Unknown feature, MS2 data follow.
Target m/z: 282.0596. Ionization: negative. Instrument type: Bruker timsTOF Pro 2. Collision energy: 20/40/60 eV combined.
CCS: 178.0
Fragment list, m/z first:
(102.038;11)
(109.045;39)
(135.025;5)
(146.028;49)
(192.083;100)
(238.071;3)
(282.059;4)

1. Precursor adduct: [M-H]-
2. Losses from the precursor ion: CO2 (carbon dioxide) to 238.071
3. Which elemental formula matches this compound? C13H14FNO3S
4. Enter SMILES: O=C(Cc1ccc(F)cc1)NC1(C(=O)O)CCSC1
5. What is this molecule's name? 3-[2-(4-fluorophenyl)acetamido]thiolane-3-carboxylic acid
